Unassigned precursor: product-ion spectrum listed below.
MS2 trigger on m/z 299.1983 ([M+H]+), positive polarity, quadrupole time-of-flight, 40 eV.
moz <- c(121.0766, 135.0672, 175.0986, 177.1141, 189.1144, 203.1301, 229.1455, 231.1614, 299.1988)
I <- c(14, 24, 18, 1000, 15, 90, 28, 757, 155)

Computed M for [M+H]+: 299.1983 - 1.0073 = 298.1910
16 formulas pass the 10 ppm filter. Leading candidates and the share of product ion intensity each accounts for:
C16H22N6 +1.4 ppm, 100%
C13H23FN6O -2.4 ppm, 53%
C15H27ClN4 -4.7 ppm, 1%
C9H27N6O3P +9.4 ppm, 44%
C13H26N6S -9.9 ppm, 53%
Note: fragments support C16H22N6 best. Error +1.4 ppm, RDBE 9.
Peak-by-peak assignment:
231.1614 C13H19N4+, loss of C3H4N2
203.1301 C11H15N4+, loss of C5H8N2
177.1141 C9H13N4+, loss of C7H10N2
So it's c1cnn(C2CCN(c3cc(N4CCCC4)ncn3)CC2)c1, which fits C16H22N6.
